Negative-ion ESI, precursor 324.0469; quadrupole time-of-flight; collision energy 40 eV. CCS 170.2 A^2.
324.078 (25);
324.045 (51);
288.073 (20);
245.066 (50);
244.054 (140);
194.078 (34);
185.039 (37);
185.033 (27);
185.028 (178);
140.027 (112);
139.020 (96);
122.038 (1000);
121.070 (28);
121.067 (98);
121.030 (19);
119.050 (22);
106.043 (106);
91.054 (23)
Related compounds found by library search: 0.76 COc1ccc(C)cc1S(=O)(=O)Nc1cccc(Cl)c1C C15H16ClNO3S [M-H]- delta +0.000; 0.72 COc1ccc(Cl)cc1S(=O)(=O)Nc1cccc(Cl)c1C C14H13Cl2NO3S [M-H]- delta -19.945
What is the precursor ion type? [M-H]-
Suggest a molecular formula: C15H16ClNO3S
Peak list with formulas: 245.066 C14H13O2S-, 121.067 C8H9O-
Which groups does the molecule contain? methoxy; aniline nitrogen; sulfonamide; benzene ring; aryl chloride
Proposed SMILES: COc1ccc(C)cc1S(=O)(=O)Nc1cc(Cl)ccc1C
What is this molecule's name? N-(5-chloro-2-methylphenyl)-2-methoxy-5-methylbenzene-1-sulfonamide
